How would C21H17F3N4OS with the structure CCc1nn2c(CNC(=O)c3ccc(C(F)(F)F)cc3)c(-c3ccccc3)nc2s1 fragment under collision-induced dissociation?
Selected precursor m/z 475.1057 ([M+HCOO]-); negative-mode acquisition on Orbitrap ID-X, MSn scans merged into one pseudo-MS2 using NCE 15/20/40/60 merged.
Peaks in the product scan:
41.998:0.13,
57.975:1.00,
133.011:0.17,
145.026:0.11,
175.033:0.23,
226.035:0.37,
228.059:0.18,
429.098:0.43
